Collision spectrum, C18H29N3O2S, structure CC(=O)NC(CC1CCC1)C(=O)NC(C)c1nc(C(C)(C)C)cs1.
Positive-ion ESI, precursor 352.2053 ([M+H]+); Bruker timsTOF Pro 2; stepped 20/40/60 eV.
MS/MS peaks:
large (30-100%):
98.0968 [C6H12N+],168.0850 [C9H14NS+],352.2059 [C18H30N3O2S+]
medium (5-30%):
140.1076 [C8H14NO+],152.0537 [C8H10NS+],153.0615 [C8H11NS+],170.0817,185.1116 [C9H17N2S+]
small (0-5%):
81.0702 [C6H9+],112.0218 [C5H6NS+],138.0379 [C7H8NS+],167.1185 [C9H15N2O+],334.1956 [C18H28N3OS+]
Ion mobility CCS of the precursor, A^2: 185.3
